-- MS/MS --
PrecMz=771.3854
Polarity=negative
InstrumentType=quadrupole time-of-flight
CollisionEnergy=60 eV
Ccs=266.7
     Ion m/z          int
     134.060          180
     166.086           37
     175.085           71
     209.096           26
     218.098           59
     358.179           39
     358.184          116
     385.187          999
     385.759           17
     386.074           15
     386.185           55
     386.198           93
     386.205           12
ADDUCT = [2M-H]-
FORMULA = C20H26N4O4
PRECURSOR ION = C40H51N8O8-
FRAGMENTS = 166.086 C9H12NO2-; 134.060 C8H8NO-
SMILES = Cc1noc2nc(C(C)C)cc(C(=O)NC3CCC(=O)NC3C3CCCO3)c12
NAME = 3-methyl-N-[6-oxo-2-(oxolan-2-yl)piperidin-3-yl]-6-(propan-2-yl)-[1,2]oxazolo[5,4-b]pyridine-4-carboxamide
